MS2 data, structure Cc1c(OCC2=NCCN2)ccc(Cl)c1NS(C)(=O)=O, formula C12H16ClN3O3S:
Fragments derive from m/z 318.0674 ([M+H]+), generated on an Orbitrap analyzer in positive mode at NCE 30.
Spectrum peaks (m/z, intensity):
-----
1) m/z: 84.0681 | I: 100
2) m/z: 85.0759 | I: 7
3) m/z: 195.0320 | I: 4
4) m/z: 203.1054 | I: 8
5) m/z: 222.0793 | I: 3
6) m/z: 224.0587 | I: 2
7) m/z: 239.0821 | I: 55
8) m/z: 318.0674 | I: 9
-----
